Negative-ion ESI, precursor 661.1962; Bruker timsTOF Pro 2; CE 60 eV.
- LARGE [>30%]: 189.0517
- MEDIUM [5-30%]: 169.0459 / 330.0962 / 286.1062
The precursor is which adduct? [2M-H]-
Neutral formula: C18H15F2NO3
Elemental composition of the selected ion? C36H29F4N2O6-
rdbe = 11
Structural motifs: carboxylic acid; amide; benzene ring; pyrrolidine; aryl fluoride
What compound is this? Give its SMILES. c1(F)ccc(-c2ccc(C(=O)N3CCC(C(=O)O)C3)c(F)c2)cc1
